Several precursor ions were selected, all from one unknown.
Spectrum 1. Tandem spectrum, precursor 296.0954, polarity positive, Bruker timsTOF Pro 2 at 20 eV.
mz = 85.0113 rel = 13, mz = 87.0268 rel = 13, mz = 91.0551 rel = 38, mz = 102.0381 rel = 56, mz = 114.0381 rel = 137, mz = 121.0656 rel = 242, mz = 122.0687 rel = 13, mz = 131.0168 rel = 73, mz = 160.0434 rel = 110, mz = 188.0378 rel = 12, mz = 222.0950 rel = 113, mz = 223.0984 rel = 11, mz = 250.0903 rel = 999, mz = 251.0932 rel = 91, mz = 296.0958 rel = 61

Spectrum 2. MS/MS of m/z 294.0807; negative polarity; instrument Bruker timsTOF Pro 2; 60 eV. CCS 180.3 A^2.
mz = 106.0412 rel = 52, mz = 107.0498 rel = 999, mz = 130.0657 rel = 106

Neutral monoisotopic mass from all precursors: 295.0881 from 296.0954 as [M+H]+; 295.0880 from 294.0807 as [M-H]-.
Question: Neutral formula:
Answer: C14H17NO4S
Question: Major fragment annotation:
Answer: from the [M+H]+ precursor, 250.0903 C13H16NO2S+; 222.0950 C12H16NOS+; 160.0434 C6H10NO2S+; 121.0656 C8H9O+; 114.0381 C5H8NS+
Question: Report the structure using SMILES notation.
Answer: Cc1ccccc1OCC(=O)NC1(C(=O)O)CCSC1
